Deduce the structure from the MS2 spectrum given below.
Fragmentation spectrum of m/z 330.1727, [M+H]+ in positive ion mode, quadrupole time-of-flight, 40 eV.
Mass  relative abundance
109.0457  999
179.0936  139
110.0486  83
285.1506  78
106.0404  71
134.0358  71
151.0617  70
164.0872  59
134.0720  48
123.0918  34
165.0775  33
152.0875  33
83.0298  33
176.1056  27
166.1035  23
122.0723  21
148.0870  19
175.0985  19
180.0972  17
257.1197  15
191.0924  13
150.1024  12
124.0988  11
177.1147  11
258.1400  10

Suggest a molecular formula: C17H20FN5O. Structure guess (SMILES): NC(=O)c1cncc(N2CCCN(Cc3ccccc3F)CC2)n1.
